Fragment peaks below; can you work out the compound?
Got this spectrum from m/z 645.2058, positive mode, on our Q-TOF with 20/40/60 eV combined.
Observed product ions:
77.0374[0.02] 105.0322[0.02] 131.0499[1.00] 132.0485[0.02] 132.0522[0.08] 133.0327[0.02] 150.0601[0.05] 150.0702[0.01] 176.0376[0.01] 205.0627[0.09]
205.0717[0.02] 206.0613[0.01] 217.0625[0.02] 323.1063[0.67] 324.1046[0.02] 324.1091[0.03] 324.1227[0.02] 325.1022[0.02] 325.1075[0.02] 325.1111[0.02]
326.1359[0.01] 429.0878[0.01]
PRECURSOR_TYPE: [2M+H]+
Molecular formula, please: C15H18N2O4S
Structure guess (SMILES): O=C(NCc1cc2ccccc2o1)NCC1CCS(=O)(=O)C1
